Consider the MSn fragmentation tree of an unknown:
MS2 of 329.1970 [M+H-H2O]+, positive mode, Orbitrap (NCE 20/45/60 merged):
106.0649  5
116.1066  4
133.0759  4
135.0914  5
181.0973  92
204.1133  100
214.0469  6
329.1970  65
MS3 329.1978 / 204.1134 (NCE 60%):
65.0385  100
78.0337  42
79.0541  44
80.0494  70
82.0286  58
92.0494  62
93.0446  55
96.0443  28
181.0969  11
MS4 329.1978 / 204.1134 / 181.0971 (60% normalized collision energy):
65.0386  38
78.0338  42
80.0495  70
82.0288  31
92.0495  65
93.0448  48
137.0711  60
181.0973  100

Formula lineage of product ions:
C18H25N4O2+, minus C7H11NO gives C11H14N3O+
Which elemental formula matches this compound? C18H26N4O3. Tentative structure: N(C(=O)C1(NC(C)=O)CCCCC1)c1ccc(N2CCOCC2)cn1.
